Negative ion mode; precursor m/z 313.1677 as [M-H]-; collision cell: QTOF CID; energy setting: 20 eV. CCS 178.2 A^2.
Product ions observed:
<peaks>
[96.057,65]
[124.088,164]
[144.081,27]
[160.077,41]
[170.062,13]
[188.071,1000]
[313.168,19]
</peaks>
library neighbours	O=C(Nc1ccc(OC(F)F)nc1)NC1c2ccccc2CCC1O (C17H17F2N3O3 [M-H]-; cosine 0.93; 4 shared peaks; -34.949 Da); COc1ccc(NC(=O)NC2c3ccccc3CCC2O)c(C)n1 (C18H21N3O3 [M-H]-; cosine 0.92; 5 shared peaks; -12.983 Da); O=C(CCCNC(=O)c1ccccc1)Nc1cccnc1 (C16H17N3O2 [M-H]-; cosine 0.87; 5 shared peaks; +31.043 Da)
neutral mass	314.1743
formula	C17H22N4O2
smiles	CCn1ncc(C)c1NC(=O)NC1c2ccccc2CCC1O
